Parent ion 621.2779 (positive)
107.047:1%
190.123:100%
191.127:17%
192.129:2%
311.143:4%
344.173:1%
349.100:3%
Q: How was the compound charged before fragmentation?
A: [2M+H]+
Q: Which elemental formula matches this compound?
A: C15H22N2O3S
Q: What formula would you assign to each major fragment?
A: 190.123 C12H16NO+
Q: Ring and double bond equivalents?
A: 6
Q: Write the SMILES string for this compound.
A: C=CCNS(=O)(=O)Cc1ccc(NC(=O)C(C)(C)C)cc1
Q: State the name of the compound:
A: 2,2-dimethyl-N-(4-{[(prop-2-en-1-yl)sulfamoyl]methyl}phenyl)propanamide
Q: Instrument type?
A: Bruker timsTOF Pro 2
Q: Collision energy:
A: 40 eV
Q: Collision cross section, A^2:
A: 240.3
